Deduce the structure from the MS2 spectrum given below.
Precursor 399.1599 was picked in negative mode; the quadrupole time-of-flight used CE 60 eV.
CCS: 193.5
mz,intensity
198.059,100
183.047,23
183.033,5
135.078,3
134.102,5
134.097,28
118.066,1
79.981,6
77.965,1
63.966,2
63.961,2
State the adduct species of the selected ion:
[M+HCOO]-
Formula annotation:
C17H26N2O4S
Connectivity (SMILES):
CC(C)c1ccc(S(=O)(=O)N2CCC(C(=O)NCCO)CC2)cc1
Which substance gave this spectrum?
N-(2-hydroxyethyl)-1-[4-(propan-2-yl)benzenesulfonyl]piperidine-4-carboxamide
